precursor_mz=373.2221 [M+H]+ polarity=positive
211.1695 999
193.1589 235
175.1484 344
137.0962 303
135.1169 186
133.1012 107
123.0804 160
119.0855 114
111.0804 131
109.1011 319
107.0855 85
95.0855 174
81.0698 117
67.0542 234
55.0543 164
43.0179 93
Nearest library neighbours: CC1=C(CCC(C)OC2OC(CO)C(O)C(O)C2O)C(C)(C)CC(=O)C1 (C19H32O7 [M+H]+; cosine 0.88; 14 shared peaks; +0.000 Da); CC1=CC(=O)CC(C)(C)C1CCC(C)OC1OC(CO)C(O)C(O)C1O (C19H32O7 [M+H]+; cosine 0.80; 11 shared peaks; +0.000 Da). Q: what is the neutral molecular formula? C19H32O7. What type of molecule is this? Fatty Acyls / Fatty acyl glycosides. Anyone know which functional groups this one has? ketone, alcohol, glycoside. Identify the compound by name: Megastigm-5-en-4-one 9-glucoside. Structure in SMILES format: CC1=C(CCC(C)OC2OC(CO)C(O)C(O)C2O)C(C)(C)CCC1=O. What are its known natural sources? Lamium album. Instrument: Orbitrap ID-X, MSn scans merged into one pseudo-MS2. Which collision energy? NCE 15/20/40/60 merged.
